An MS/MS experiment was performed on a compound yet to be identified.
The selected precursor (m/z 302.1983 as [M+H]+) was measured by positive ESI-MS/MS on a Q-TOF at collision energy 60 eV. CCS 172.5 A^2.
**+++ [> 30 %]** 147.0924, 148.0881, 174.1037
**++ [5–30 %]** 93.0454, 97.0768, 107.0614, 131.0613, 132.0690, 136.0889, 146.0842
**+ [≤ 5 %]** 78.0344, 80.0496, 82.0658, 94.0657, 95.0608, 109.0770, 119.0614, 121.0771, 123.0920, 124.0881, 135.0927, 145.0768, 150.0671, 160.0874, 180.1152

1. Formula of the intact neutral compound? C16H23N5O
2. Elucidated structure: COC1CC(c2nc(C)c(C)[nH]2)N(c2nc(C)cc(C)n2)C1
